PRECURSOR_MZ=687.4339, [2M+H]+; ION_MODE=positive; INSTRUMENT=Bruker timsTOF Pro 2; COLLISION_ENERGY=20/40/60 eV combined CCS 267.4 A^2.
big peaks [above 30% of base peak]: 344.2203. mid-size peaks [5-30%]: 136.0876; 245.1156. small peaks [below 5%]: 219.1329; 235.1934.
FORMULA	C17H25N7O
SMILES	CCCC1CC1NC(=O)Nc1cnn(Cc2nnc3n2CCCC3)c1
